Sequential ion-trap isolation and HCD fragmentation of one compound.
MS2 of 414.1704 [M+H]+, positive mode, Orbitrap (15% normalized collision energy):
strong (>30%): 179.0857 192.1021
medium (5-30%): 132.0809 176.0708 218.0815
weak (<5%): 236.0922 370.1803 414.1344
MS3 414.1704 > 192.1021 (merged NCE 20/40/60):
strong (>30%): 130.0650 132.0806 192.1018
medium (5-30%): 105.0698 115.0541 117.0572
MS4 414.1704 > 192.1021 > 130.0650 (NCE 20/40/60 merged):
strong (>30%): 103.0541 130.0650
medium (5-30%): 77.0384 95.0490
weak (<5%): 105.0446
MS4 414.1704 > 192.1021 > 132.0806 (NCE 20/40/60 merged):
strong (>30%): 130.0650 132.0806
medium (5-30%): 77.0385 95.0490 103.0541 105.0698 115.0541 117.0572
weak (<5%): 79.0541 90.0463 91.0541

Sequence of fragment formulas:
C26H24NO4+ -(C15H10O2)-> C11H14NO2+ -(C2H6O2)-> C9H8N+
C26H24NO4+ -(C15H10O2)-> C11H14NO2+ -(C2H4O2)-> C9H10N+
{"formula": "C26H23NO4", "smiles": "O=C(O)CC1Cc2ccccc2CN1C(=O)OCC1c2ccccc2-c2ccccc21"}
